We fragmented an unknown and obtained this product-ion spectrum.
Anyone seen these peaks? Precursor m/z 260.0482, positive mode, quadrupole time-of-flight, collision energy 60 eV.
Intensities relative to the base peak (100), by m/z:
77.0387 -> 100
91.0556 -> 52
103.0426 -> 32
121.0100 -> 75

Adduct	[M+H]+
Neutral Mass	259.0415
Precursor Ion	C12H10N3O2S+
Fragments	91.0556 C7H7+; 77.0387 C6H5+
Diagnostic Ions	91.0556 = benzyl/tropylium, 77.0387 = phenyl
Formula	C12H9N3O2S
Rdbe	10
Groups	methoxy, benzene ring, thiazole
Name	5-[(2-methoxyphenyl)methylidene]-5H,6H-[1,2,4]triazolo[3,2-b][1,3]thiazol-6-one
Smiles	COc1ccccc1C=c1sc2ncnn2c1=O
